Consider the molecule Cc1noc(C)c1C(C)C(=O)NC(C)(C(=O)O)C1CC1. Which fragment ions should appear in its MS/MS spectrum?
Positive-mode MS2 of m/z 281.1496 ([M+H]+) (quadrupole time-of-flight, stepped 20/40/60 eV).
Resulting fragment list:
ABUNDANT (over 30%) at m/z 82.065 [C5H8N+] 84.081 [C5H10N+] 124.076 [C7H10NO+] 169.098 [C8H13N2O2+] 281.150 [C14H21N2O4+].
LESS ABUNDANT (5 to 30%) at m/z 67.054 [C5H7+] 95.050 [C6H7O+] 110.060 [C6H8NO+] 113.060 [C6H9O2+] 130.086 [C6H12NO2+] 235.145 [C13H19N2O2+].
LOW ABUNDANCE (up to 5%) at m/z 112.077 [C6H10NO+] 126.092 [C7H12NO+] 152.071 [C8H10NO2+] 170.082 [C8H12NO3+].
CCS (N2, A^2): 166.6
